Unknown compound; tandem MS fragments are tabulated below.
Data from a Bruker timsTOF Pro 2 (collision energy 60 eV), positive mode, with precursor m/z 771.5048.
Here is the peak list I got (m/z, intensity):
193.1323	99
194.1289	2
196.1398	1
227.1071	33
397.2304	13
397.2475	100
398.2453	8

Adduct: [2M+Na]+. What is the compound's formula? C22H34N2O3. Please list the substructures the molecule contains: amide; phenol; benzene ring; piperidine. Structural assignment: CC(C)C(=O)N1CCC(NC(=O)c2cc(C(C)C)cc(C(C)C)c2O)CC1. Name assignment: 2-hydroxy-N-[1-(2-methylpropanoyl)piperidin-4-yl]-3,5-bis(propan-2-yl)benzamide.
